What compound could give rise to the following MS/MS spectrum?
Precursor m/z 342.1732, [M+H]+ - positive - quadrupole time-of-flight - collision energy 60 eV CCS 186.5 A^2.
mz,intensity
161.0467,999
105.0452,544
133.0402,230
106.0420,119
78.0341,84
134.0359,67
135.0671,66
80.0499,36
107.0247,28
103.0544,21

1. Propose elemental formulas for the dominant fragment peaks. 161.0467 C7H5N4O+, 135.0671 C6H7N4+
2. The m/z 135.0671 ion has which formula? C6H7N4+
3. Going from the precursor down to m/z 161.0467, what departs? C11H16FN
4. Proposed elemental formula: C18H20FN5O
5. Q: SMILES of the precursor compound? C(CNC(=O)Nc1cnc2c(cnn2C(C)C)c1)c1ccccc1F
